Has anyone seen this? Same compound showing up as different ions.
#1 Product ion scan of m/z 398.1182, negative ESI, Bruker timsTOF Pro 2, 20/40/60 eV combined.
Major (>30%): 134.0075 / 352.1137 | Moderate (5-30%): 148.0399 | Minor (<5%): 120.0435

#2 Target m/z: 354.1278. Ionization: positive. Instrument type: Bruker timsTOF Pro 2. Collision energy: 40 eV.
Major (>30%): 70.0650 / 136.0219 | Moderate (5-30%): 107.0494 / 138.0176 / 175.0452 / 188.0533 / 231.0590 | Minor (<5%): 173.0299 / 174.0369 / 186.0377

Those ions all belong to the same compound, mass 353.1200 from 398.1182 as [M+HCOO]-; 353.1205 from 354.1278 as [M+H]+.
formula: C19H19N3O2S
fragments: from the [M+H]+ precursor, 231.0590 C12H11N2OS+, 188.0533 C11H10NS+, 175.0452 C10H9NS+, 136.0219 C7H6NS+, 70.0650 C4H8N+
smiles: O=C(NCc1cccc(O)c1)N1CCCC1c1nc2ccccc2s1
